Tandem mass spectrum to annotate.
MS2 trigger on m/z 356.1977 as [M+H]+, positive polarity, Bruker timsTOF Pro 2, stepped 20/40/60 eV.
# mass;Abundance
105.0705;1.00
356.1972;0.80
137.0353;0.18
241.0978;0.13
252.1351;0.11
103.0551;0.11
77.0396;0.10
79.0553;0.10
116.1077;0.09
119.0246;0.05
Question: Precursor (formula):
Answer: C20H26N3O3+
Question: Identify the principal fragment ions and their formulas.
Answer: 252.1351 C12H18N3O3+, 241.0978 C14H13N2O2+, 137.0353 C6H5N2O2+, 116.1077 C6H14NO+, 105.0705 C8H9+, 103.0551 C8H7+, 79.0553 C6H7+, 77.0396 C6H5+
Question: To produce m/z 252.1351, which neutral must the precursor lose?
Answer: C8H8
Question: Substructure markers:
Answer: 77.0396 = phenyl
Question: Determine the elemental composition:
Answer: C20H25N3O3
Question: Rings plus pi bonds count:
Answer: 10
Question: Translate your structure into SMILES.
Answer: CC1CN(C(=O)Nc2ccc(OCCc3ccccc3)nc2)CCCO1
